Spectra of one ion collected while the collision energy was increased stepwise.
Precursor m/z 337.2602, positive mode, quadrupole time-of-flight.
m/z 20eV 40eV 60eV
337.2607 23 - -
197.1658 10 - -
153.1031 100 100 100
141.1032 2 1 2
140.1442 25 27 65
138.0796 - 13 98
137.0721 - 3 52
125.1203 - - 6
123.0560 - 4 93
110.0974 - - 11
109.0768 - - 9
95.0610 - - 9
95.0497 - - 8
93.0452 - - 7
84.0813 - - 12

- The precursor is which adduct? [M+H]+
- Identify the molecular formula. C18H32N4O2
- Assigned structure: CCc1nn(C)c(OC)c1CNC(=O)C(C(C)C)N1CCCCC1
